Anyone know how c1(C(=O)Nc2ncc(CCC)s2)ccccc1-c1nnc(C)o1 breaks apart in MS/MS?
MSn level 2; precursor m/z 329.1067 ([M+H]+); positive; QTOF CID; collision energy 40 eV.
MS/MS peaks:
m/z 90.034; RelativeIntensity 13; ion C6H4N+ / m/z 105.034; RelativeIntensity 21; ion C7H5O+ / m/z 130.029; RelativeIntensity 35; ion C8H4NO+ / m/z 146.024; RelativeIntensity 13 / m/z 147.056; RelativeIntensity 2; ion C8H7N2O+ / m/z 160.040; RelativeIntensity 11 / m/z 187.051; RelativeIntensity 100; ion C10H7N2O2+ / m/z 287.097; RelativeIntensity 3; ion C14H15N4OS+
CCS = 175.5
